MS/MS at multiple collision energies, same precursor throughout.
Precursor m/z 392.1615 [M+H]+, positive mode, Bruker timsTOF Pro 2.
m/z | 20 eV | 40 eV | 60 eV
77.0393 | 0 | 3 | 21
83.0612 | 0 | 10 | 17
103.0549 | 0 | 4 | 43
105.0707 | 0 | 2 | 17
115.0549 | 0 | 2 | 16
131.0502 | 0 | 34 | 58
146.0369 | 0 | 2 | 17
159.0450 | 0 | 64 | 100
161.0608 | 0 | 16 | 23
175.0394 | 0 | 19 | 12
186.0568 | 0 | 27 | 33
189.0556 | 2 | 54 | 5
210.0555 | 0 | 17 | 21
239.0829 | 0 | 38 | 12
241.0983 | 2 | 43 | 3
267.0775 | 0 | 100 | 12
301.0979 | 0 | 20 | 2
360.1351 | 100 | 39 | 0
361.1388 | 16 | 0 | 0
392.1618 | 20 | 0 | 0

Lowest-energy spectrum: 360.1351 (C21H18N3O3+) on top. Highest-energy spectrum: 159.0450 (C10H7O2+) on top.
Determine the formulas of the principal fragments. 360.1351 C21H18N3O3+; 267.0775 C15H11N2O3+; 189.0556 C11H9O3+; 186.0568 C11H8NO2+; 175.0394 C10H7O3+; 161.0608 C10H9O2+; 159.0450 C10H7O2+; 131.0502 C9H7O+. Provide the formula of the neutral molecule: C22H21N3O4. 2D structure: O(C)Cc1c(C(=O)Nc2c(C)n(C)n(-c3ccccc3)c2=O)oc2ccccc12.
